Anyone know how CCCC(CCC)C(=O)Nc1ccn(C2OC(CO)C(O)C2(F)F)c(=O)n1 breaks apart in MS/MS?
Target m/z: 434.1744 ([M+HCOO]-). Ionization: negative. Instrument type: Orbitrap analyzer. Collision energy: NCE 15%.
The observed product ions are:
236.140 (73), 345.161 (37), 368.161 (23), 388.167 (999)
